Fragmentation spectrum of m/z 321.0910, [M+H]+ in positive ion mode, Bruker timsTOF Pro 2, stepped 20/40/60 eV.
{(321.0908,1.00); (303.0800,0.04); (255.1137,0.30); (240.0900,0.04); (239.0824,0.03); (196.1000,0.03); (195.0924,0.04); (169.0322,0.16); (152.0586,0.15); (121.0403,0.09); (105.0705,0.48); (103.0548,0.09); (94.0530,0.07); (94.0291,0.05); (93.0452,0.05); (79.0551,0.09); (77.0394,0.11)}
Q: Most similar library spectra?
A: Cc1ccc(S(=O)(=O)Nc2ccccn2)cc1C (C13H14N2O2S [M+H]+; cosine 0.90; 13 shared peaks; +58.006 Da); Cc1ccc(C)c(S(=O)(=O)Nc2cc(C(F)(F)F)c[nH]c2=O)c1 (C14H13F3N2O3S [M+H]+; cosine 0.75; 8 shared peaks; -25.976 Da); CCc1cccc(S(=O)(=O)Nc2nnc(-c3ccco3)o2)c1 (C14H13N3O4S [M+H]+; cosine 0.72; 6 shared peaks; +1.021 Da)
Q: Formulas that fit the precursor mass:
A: C8H13F5N6S (-1.7 ppm), C15H16N2O4S (+2.0 ppm), C10H14ClF5N4 (+3.2 ppm), C21H11F3 (+7.6 ppm), C14H19F2O2PS (+8.1 ppm); 78 CHNOPSFCl formulas within 10 ppm
Q: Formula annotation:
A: C15H16N2O4S
Q: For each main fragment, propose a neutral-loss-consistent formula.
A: 169.0322 C8H9O2S+, 152.0586 C7H8N2O2+, 105.0705 C8H9+
Q: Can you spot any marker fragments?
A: 77.0394 = phenyl
Q: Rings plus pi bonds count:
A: 9
Q: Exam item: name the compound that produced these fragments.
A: methyl 2-(3,4-dimethylbenzenesulfonamido)pyridine-4-carboxylate
Q: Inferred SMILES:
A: COC(=O)c1ccnc(NS(=O)(=O)c2ccc(C)c(C)c2)c1
